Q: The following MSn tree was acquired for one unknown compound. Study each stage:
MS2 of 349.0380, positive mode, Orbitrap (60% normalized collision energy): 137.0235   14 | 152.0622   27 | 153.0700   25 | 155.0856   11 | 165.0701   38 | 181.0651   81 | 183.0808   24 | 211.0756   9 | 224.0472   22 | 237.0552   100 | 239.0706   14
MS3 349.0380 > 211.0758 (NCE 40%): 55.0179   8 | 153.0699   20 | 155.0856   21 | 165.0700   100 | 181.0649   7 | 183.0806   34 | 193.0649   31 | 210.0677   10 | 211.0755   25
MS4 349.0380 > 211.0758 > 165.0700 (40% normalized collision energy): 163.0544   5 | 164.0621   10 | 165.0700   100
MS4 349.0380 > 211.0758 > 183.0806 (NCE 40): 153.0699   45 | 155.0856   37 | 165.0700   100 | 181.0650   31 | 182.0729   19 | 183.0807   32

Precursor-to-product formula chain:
C16H13O7S+ -(C2H2O5S)-> C14H11O2+ -(CH2O2)-> C13H9+
C16H13O7S+ -(C2H2O5S)-> C14H11O2+ -(CO)-> C13H11O+
Determine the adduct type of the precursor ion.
[M+H]+
Molecular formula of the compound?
C16H12O7S
Annotated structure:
COc1ccc(-c2coc3cc(O)ccc3c2=O)cc1S(=O)(=O)O
